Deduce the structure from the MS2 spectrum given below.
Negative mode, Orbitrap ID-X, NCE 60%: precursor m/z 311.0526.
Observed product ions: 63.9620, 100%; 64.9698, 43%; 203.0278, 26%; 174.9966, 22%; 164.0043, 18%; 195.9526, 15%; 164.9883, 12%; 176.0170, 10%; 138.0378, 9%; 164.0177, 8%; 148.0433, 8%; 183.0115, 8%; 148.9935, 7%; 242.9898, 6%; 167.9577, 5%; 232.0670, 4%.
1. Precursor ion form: [M-H]-
2. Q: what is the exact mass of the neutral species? 312.0602
3. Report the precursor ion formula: C13H15N2O3S2-
4. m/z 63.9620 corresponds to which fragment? O2S-
5. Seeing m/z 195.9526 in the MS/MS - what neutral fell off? C6H13NO
6. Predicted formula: C13H16N2O3S2
7. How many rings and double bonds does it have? 7
8. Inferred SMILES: Cn1c(=O)sc2cc(S(=O)(=O)NC3CCCC3)ccc21
